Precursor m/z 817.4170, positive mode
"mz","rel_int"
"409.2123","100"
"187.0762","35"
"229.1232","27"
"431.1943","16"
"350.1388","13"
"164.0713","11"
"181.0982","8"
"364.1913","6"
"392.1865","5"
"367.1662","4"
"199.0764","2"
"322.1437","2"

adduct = [2M+H]+
formula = C24H28N2O4
fragments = 409.2123 C24H29N2O4+; 229.1232 C15H17O2+; 187.0762 C12H11O2+
smiles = CC(C)c1ccc2c(c1)C1(CCO2)CC1C(=O)NCc1cccc(OCC(N)=O)c1
instrument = Bruker timsTOF Pro 2
collision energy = 40 eV
ccs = 278.1
